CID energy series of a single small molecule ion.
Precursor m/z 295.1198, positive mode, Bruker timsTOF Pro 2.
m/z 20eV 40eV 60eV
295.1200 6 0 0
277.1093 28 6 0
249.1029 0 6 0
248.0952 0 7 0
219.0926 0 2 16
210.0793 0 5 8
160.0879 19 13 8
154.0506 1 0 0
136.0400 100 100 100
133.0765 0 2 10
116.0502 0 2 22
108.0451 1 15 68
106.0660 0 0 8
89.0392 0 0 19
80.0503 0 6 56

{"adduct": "[M+H]+", "fragments": "277.1093 C16H13N4O+; 160.0879 C9H10N3+; 136.0400 C7H6NO2+; 108.0451 C6H6NO+; 80.0503 C5H6N+", "formula": "C16H14N4O2", "smiles": "c1cc(-c2cc[nH]n2)ccc1NC(=O)c1ccc(C)[nH]c1=O"}
